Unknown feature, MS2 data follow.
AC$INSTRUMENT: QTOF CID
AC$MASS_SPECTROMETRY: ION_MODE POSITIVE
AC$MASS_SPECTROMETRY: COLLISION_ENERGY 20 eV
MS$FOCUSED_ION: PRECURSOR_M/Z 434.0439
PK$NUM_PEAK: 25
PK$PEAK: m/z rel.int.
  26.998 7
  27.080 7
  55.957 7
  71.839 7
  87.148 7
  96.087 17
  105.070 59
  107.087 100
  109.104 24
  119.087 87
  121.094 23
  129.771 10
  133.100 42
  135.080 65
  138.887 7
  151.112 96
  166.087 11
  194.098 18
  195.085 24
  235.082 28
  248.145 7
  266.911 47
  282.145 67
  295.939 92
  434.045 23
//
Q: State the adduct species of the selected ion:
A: [M+H]+
Q: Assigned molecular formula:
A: C17H21BrFNO4S
Q: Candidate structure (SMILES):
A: COc1cc(Br)c(F)cc1S(=O)(=O)N1CC2(CCOCC2)C1C1CC1
